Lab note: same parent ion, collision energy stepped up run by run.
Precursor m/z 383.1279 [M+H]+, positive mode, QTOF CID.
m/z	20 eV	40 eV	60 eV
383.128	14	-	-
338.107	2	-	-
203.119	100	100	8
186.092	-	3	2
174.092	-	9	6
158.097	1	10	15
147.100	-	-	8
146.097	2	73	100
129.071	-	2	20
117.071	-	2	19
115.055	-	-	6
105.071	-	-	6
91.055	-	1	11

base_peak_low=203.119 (C12H15N2O+); base_peak_high=146.097 (C10H12N+)
Main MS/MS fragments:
203.119 C12H15N2O+; 158.097 C11H12N+; 146.097 C10H12N+; 129.071 C10H9+; 117.071 C9H9+; 91.055 C7H7+
What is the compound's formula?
C20H19ClN4O2
Proposed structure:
c1cccc(C2(C(N)=O)CCN(Cc3nnc(-c4cccc(Cl)c4)o3)C2)c1
